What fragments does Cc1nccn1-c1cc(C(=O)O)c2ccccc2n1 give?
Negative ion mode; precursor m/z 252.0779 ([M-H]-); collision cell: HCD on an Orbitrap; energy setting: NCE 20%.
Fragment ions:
81.045:10 144.045:22 208.088:100 252.077:3
